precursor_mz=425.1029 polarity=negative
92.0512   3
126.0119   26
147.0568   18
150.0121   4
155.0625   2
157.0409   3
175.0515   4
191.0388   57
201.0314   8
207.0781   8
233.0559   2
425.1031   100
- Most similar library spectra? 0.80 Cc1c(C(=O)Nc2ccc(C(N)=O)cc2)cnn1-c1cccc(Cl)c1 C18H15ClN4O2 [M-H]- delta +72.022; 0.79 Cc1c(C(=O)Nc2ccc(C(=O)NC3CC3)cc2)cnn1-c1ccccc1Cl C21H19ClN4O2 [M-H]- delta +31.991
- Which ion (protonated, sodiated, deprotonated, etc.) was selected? [M-H]-
- Which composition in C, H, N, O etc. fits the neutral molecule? C21H19ClN4O4
- Structure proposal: N(C(=O)c1cnn(-c2cccc(Cl)c2)c1C)c1ccc(C(=O)NCC(=O)OC)cc1
- Instrument: Bruker timsTOF Pro 2
- Energy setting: 20/40/60 eV combined
- CCS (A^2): 217.7
